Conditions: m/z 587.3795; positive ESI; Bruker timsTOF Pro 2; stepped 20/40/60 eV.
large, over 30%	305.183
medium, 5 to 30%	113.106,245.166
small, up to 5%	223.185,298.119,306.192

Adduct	[2M+Na]+
Formula	C15H26N2O3
Fragments	305.183 C15H26N2NaO3+, 245.166 C15H21N2O+, 113.106 C6H13N2+
Smiles	CC(CC(=O)O)N1CCN(C(=O)CC2CCCC2)CC1
